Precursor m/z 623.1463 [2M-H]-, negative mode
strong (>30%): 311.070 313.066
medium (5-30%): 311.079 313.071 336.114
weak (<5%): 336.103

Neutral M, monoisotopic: 312.0778. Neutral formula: C16H13ClN4O. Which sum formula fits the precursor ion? C32H25Cl2N8O2-. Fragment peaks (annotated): 311.070 C16H12ClN4O-. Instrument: Bruker timsTOF Pro 2. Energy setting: 20 eV. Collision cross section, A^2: 244.9.
